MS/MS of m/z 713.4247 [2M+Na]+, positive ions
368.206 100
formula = C18H27N5O2
precursor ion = C36H54N10NaO4+
rdbe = 8
instrument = Bruker timsTOF Pro 2
collision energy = 20/40/60 eV combined
ccs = 292.1
